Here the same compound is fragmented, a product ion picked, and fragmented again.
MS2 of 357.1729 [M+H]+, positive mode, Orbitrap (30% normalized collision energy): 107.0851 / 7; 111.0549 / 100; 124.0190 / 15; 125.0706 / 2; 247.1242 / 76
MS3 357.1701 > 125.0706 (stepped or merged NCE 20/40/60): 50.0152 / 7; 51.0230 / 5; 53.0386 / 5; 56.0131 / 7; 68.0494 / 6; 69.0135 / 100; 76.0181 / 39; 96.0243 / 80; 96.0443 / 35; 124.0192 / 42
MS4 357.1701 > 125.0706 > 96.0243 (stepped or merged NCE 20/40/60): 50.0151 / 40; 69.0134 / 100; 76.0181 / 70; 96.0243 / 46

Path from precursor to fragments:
C19H22FN4O2+ -(C13H13FN2O)-> C6H9N2O+
Chemical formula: C19H21FN4O2. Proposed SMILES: Cc1cnc(OCC23CCCC2CN(C(=O)c2ccncc2F)C3)nc1.
